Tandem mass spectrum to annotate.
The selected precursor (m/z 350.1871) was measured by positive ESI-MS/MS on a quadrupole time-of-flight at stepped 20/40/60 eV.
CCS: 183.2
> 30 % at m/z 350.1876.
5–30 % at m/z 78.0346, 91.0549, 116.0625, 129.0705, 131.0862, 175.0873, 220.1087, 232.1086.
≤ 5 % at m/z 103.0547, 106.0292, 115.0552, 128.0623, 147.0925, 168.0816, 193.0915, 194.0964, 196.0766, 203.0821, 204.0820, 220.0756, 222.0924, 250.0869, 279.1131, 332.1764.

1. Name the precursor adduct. [M+H]+
2. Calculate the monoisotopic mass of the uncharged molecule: 349.1790
3. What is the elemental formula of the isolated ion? C21H24N3O2+
4. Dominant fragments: 232.1086 C12H14N3O2+; 220.1087 C11H14N3O2+; 175.0873 C10H11N2O+; 131.0862 C10H11+; 91.0549 C7H7+
5. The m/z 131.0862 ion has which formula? C10H11+
6. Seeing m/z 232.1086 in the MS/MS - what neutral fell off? C9H10
7. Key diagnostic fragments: 91.0549 = benzyl/tropylium
8. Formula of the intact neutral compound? C21H23N3O2
9. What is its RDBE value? 12
10. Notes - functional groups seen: amide; benzene ring; pyridine; pyrrolidine
11. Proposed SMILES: C1CCCN1C(=O)c1cccc(C(=O)N2CCCC2c2ccccc2)n1
